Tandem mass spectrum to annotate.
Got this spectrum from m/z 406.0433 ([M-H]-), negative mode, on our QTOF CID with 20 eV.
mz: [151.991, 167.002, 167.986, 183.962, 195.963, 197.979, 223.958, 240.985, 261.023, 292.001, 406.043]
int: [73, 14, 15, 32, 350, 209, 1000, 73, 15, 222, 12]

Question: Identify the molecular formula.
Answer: C18H15ClFN3O3S
Question: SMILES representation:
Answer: NC(=O)CCN(C(=O)CSc1nc2cc(Cl)ccc2o1)c1ccc(F)cc1
